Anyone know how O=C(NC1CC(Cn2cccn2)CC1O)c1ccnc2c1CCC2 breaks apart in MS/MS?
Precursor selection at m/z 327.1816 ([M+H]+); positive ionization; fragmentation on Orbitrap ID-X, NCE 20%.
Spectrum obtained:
m/z 69.044/51 C3H5N2+; 79.054/19 C6H7+; 97.064/4 C6H9O+; 146.060/23 C9H8NO+; 146.096/6; 147.091/49 C9H11N2+; 163.086/14 C9H11N2O+; 208.097/8; 241.133/15 C15H17N2O+; 259.144/12 C15H19N2O2+; 309.171/94 C18H21N4O+; 327.181/100 C18H23N4O2+
